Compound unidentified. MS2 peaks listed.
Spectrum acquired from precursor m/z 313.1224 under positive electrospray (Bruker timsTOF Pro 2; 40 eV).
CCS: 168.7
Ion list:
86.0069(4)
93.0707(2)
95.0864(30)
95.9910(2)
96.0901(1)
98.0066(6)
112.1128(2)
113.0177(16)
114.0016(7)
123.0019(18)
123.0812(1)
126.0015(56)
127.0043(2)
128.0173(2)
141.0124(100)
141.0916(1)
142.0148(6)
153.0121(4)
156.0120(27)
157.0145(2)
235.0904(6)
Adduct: [M+H]+
Formula: C14H20N2O4S
Name: 1-[4-(methoxymethyl)-1,3-thiazole-5-amido]cycloheptane-1-carboxylic acid
Smiles: COCc1ncsc1C(=O)NC1(C(=O)O)CCCCCC1
